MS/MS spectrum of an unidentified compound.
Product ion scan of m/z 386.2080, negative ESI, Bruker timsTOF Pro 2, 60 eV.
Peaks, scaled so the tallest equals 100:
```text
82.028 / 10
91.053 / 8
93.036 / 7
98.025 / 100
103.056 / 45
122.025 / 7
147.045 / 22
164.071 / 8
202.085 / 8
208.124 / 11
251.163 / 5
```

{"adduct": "[M-H]-", "formula": "C21H29N3O4", "smiles": "O=C1CC(C(=O)NC(Cc2ccccc2)C(=O)O)CN1CC1CCCN1CC"}
